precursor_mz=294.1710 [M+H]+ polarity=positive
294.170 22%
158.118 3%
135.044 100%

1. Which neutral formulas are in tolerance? C13H24FNO5 (-0.4 ppm), C9H23N7O2S (+1.1 ppm), C16H23NO4 (+3.5 ppm); 15 CHNOPSFCl formulas within 10 ppm
2. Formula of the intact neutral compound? C16H23NO4
3. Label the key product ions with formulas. 158.118 C8H16NO2+; 135.044 C8H7O2+
4. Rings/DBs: 6
5. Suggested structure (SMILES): c12cc(COCC(O)CN3CCCCC3)ccc1OCO2
6. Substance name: 1-[(1,3-dioxaindan-5-yl)methoxy]-3-(piperidin-1-yl)propan-2-ol
7. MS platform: Bruker timsTOF Pro 2
8. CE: 20 eV
9. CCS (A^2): 164.0
